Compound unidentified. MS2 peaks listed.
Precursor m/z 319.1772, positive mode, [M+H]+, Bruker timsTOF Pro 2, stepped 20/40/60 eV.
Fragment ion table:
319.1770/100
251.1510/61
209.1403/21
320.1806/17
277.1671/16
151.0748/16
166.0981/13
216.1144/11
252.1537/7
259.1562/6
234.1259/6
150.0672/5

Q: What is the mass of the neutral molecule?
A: 318.1692
Q: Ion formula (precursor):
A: C16H23N4O3+
Q: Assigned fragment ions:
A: 277.1671 C14H21N4O2+; 259.1562 C14H19N4O+; 251.1510 C12H19N4O2+; 234.1259 C12H16N3O2+; 216.1144 C12H14N3O+; 209.1403 C10H17N4O+; 166.0981 C8H12N3O+; 150.0672 C7H8N3O+
Q: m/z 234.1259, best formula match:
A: C12H16N3O2+
Q: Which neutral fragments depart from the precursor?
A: C2H2O (ketene) to 277.1671
Q: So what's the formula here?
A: C16H22N4O3
Q: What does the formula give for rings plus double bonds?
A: 8
Q: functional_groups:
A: amide, methoxy, pyridine, piperazine
Q: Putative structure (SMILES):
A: C1CN(C(C)=O)CCN1c1nc(OC)ccc1NC(=O)C1CC1
